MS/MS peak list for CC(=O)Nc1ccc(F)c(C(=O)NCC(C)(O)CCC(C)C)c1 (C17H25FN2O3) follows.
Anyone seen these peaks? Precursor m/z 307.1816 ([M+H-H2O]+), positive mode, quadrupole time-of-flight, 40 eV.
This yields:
83.0300	26
110.0405	295	C6H5FN+
111.0243	160
124.0575	25	C7H7FN+
138.0339	99
139.0186	32
152.0506	164	C8H7FNO+
180.0459	999	C9H7FNO2+
CCS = 184.3
